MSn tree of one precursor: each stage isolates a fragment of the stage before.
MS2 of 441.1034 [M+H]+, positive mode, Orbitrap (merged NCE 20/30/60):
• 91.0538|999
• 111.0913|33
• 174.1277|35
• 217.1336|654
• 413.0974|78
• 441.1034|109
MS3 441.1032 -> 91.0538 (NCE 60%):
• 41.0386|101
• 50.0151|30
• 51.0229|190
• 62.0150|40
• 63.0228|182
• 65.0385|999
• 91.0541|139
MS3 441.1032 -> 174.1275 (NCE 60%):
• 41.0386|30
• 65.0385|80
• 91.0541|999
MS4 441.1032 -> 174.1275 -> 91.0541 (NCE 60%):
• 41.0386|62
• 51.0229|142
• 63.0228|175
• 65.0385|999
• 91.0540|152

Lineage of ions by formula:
C20H22BrN6O+ -(C13H15BrN6O)-> C7H7+
C20H22BrN6O+ -(C8H6BrN5O)-> C12H16N+ -(C5H9N)-> C7H7+
Formula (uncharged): C20H21BrN6O. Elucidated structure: O=C(NC1CCN(Cc2ccccc2)CC1)c1nnn(-c2ccc(Br)cc2)n1.
